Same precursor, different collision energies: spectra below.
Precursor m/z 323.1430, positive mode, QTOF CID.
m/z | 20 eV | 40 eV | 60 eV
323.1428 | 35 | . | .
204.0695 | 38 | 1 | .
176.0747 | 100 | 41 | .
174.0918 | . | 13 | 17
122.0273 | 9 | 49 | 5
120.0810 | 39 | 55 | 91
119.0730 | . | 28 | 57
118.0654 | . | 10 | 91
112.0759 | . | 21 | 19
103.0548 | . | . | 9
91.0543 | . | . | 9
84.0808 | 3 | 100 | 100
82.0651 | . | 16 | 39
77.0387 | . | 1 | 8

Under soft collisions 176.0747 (C7H14NO2S+) leads; under hard collisions 84.0808 (C5H10N+) leads.
Adduct: [M+H]+
Fragments: 204.0695 C8H14NO3S+; 176.0747 C7H14NO2S+; 174.0918 C11H12NO+; 122.0273 C3H8NO2S+; 120.0810 C8H10N+; 119.0730 C8H9N+; 118.0654 C8H8N+; 112.0759 C6H10NO+
Formula: C16H22N2O3S
Smiles: CCS(=O)(=O)N1CCC(C(=O)N2CCc3ccccc32)CC1
